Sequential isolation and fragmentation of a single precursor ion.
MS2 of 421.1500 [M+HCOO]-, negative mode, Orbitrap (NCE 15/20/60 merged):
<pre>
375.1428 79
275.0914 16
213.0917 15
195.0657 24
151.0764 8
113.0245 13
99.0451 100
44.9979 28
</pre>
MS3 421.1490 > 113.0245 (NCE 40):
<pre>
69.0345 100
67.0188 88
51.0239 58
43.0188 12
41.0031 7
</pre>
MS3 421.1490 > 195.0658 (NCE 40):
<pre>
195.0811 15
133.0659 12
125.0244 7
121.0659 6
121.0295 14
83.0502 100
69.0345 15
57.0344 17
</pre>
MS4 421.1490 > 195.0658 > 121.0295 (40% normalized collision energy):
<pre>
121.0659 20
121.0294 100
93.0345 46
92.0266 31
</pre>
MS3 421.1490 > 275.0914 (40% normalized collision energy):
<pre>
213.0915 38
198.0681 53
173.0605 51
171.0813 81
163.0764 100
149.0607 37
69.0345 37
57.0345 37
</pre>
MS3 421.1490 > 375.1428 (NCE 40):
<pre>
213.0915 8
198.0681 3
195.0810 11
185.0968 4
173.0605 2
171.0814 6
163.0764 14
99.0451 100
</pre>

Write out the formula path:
C21H25O9- -(C6H10O4)-> C15H15O5-
C21H25O9- -(CH2O2)-> C20H23O7-
Molecular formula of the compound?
C20H24O7
Chemical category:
Fatty acid esters
Best-matching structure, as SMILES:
C=C1C(=O)CC2OC2(C)CC2OC(=O)C(=C)C2C(O)C1OC(=O)C(C)=CC
